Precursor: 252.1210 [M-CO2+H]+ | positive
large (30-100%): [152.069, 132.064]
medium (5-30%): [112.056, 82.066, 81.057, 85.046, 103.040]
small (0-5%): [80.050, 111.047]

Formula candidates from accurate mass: C12H16F3NO4 (+1.4 ppm), C8H18FN7S2 (-4.6 ppm), C13H17F4NS (+6.0 ppm), C12H19F2NO3S (-6.2 ppm), C12H17ClF3N3 (-9.3 ppm); 32 CHNOPSFCl formulas within 10 ppm
Q: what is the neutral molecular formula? C12H16F3NO4
Translate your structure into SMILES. O=C(O)C1CC(C(F)(F)F)CCN1C(=O)OCC1CC1
Instrument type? Bruker timsTOF Pro 2
Energy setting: 60 eV
Collision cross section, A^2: 156.7
